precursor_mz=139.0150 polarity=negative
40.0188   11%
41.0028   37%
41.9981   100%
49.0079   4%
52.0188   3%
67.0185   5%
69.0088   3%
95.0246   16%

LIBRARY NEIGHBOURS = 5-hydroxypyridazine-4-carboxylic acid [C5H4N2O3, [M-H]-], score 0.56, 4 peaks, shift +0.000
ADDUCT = [M-H]-
FORMULA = C5H4N2O3
PRECURSOR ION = C5H3N2O3-
NEUTRAL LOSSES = CO2 (carbon dioxide) to 95.0246
DIAGNOSTIC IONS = 41.9981 = cyanate
SMILES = O=C(O)c1ccc(=O)[nH]n1
NAME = 6-hydroxypyridazine-3-carboxylic acid
INSTRUMENT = Orbitrap ID-X
COLLISION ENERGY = 60% (normalized)
